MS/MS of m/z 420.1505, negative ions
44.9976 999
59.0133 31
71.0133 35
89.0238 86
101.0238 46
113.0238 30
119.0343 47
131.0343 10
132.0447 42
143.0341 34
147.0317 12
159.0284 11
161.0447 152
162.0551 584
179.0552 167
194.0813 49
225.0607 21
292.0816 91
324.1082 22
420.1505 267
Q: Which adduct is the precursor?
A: [M+HCOO]-
Q: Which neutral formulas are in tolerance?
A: C10H26N5O8P (+1.1 ppm), C16H25NO9 (-1.7 ppm), C10H21ClF3N9O (+3.5 ppm); 42 CHNOPSFCl formulas within 5 ppm
Q: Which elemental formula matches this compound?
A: C16H25NO9
Q: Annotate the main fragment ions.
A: 292.0816 C14H14NO6-, 179.0552 C6H11O6-, 162.0551 C9H8NO2-, 161.0447 C6H9O5-, 44.9976 CHO2-
Q: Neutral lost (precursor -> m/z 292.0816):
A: C3H12O5
Q: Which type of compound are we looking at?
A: Organooxygen compounds
Q: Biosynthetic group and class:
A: Amino acids and Peptides; Amino acid glycosides; Cyanogenic glycosides
Q: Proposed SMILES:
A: COC1CC(OC2OC(CO)C(O)C(O)C2O)C(=CC#N)C(O)C1OC
Q: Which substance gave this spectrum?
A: Simmondsin
Q: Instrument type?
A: Orbitrap ID-X
Q: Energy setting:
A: NCE 15%
